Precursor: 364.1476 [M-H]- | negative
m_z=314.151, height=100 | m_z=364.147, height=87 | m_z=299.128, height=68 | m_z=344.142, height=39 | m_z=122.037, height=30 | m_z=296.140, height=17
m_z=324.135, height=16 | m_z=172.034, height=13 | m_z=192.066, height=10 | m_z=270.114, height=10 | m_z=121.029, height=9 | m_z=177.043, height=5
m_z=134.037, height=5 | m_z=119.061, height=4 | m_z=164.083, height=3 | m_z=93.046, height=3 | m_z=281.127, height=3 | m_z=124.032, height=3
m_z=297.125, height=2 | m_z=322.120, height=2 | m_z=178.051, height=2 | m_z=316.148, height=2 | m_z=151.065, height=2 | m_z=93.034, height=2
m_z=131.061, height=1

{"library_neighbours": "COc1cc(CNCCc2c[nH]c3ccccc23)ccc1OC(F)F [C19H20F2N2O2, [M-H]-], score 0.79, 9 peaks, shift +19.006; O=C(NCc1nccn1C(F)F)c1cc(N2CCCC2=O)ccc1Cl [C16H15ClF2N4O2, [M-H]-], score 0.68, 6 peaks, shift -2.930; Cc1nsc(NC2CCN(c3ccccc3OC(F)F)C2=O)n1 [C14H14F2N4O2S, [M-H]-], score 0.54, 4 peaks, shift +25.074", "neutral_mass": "365.1551", "formula": "C18H21F2N3O3", "precursor_ion": "C18H20F2N3O3-", "fragments": "344.142 C18H19FN3O3-; 314.151 C17H20N3O3-; 299.128 C16H17N3O3-", "smiles": "O(C)c1ccc(CCNC(=O)C2CCCc3[nH]ncc32)cc1OC(F)F", "instrument": "Bruker timsTOF Pro 2", "collision_energy": "stepped 20/40/60 eV", "ccs": "175.4"}
